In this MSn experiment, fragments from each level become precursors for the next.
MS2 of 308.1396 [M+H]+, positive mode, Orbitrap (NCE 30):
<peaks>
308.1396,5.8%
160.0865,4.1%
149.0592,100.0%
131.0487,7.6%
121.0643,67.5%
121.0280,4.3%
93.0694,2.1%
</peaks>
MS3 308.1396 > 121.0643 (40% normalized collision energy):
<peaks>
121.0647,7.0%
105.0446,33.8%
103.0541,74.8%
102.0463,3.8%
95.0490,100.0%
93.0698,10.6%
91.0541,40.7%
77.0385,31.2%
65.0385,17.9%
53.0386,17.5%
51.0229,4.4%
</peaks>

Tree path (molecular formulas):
C18H18N3O2+ -(C10H9N3O)-> C8H9O+
Q: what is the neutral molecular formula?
C18H17N3O2
Structural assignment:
CCOc1ccccc1C(=O)Nc1ccc(-c2ccn[nH]2)cc1
